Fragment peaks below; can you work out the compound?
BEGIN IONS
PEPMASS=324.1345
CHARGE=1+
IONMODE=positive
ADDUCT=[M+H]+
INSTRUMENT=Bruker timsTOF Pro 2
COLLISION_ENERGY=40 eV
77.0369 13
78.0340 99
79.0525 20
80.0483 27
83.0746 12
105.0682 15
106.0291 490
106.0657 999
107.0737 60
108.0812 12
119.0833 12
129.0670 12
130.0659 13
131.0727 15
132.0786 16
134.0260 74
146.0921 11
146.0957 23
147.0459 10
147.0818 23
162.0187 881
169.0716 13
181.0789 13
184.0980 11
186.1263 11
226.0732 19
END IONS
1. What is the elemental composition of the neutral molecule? C18H17N3O3
2. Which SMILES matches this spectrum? c1(-c2ocnc2C(=O)N(C2CC2)C(C)c2cccnc2)ccco1
